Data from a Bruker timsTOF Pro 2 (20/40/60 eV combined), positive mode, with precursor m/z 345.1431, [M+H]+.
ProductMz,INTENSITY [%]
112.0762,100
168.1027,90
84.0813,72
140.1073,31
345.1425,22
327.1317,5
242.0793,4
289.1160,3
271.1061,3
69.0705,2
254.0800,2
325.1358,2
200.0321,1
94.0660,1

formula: C16H19F3N2O3
smiles: C1CCC(C(=O)Nc2cc(C(F)(F)F)ccc2O)CN1C(=O)CC
